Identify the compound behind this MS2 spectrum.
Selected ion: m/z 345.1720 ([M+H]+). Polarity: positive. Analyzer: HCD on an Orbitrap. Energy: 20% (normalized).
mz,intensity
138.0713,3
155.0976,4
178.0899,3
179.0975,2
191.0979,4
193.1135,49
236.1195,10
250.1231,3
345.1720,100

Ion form [M+H]+; neutral M computed as 345.1720 - 1.0073 = 344.1647.
formula_candidates=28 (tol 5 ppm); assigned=C18H21FN4O2; error=-0.4 ppm; rdbe=10
Fragment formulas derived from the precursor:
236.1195 C12H15FN3O+, loss of C6H7NO
193.1135 C11H14FN2+, loss of C7H8N2O2
191.0979 C11H12FN2+, loss of C7H10N2O2
178.0899 C10H11FN2+, loss of C8H11N2O2
138.0713 C8H9FN+, loss of C10H13N3O2
Matched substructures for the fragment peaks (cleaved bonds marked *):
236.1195 *NC(=O)CN1CCN(c2ccc(F)cc2)CC1
193.1135 *CN1CCN(c2ccc(F)cc2)CC1
191.0979 *CN1CCN(c2ccc(F)cc2)CC1
178.0899 *N1CCN(c2ccc(F)cc2)CC1
Our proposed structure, CC(=NNC(=O)CN1CCN(c2ccc(F)cc2)CC1)c1ccco1, matches the formula C18H21FN4O2.
Isomers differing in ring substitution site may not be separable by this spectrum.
